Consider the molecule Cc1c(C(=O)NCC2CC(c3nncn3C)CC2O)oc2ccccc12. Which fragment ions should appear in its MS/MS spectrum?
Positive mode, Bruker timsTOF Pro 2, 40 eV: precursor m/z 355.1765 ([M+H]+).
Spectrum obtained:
above 30% of base peak	159.045 [C10H7O2+] 162.103 [C9H12N3+]
5-30%	147.080 205.109 [C10H13N4O+]
below 5%	79.055 [C6H7+] 84.057 [C3H6N3+] 103.055 [C8H7+] 146.072 [C8H8N3+] 150.103 [C8H12N3+] 176.071 [C10H10NO2+] 180.114 [C9H14N3O+] 236.108 [C16H14NO+] 319.156 [C19H19N4O+] 337.167 [C19H21N4O2+]
